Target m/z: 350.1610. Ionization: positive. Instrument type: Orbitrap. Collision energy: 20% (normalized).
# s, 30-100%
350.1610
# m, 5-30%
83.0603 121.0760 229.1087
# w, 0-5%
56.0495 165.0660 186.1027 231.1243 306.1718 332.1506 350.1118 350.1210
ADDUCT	[M+H]+
FORMULA	C19H19N5O2
FRAGMENTS	186.1027 C11H12N3+; 121.0760 C7H9N2+; 83.0603 C4H7N2+
SMILES	Cc1c(NC(=O)c2cc3c(nn2)CCC3)c(=O)n(-c2ccccc2)n1C
